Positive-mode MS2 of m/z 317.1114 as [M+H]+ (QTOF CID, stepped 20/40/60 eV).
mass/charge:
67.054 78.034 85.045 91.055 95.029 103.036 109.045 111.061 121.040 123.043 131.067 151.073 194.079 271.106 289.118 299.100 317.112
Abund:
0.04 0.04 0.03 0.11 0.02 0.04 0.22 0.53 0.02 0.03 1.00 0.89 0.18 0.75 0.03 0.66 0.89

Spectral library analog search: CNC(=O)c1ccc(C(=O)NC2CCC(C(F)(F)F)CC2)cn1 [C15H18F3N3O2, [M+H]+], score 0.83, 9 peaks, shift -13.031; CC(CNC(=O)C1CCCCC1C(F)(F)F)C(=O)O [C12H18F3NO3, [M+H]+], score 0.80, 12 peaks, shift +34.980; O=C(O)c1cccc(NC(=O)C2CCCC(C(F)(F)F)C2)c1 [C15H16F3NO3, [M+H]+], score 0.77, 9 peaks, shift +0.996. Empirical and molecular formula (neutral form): C14H15F3N2O3. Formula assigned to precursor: C14H16F3N2O3+. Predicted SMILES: O=C(NC1CCCC(C(F)(F)F)C1)c1ccc(C(=O)O)nc1.
